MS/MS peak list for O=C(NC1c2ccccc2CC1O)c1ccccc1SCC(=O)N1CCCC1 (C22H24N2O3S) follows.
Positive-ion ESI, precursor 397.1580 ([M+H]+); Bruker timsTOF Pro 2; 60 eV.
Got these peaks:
84.081 100
137.006 25
151.022 23
206.064 22
133.065 14
164.017 14
105.071 13
152.019 12
115.055 8
149.007 5
70.065 4
109.011 4
79.054 4
103.055 3
77.039 3
123.027 3
72.081 3
91.055 3
98.061 2
Ion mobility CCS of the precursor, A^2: 197.4
